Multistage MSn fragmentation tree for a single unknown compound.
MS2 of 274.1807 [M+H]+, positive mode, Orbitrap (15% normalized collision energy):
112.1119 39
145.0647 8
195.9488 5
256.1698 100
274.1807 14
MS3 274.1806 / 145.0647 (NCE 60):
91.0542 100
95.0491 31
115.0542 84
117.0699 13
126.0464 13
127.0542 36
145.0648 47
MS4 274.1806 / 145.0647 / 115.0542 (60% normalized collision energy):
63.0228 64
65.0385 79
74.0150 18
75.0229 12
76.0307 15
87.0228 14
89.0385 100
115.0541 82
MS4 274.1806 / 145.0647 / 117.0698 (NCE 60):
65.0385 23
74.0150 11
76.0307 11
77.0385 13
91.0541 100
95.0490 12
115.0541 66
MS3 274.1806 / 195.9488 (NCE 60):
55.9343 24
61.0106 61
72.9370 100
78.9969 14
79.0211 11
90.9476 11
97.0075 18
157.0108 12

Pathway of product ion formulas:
C17H24NO2+, minus C7H15NO gives C10H9O+, minus CH2O gives C9H7+
C17H24NO2+, minus C7H15NO gives C10H9O+, minus CO gives C9H9+
{"formula": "C17H23NO2", "smiles": "CC(C)(O)C1CCCN1C(=O)C1CC1c1ccccc1"}
